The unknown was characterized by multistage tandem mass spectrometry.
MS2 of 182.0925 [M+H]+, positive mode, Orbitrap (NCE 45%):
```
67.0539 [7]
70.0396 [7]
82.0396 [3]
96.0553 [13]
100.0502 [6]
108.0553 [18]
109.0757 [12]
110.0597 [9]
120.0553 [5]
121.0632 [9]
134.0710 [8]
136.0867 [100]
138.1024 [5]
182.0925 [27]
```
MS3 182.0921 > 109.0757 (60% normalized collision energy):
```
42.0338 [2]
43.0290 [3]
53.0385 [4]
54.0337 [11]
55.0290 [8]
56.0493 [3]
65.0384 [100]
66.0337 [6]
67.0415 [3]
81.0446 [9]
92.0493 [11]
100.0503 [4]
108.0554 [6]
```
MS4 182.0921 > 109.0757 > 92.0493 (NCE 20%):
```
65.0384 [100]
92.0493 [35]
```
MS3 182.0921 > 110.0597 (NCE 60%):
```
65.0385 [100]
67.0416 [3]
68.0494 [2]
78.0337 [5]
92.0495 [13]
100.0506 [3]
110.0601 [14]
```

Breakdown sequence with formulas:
C8H12N3O2+ -(C2H3NO2)-> C6H9N2+ -(H3N)-> C6H6N+
Which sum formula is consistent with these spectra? C8H11N3O2
Which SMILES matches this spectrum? O=C(O)C1CCc2nncn2CC1
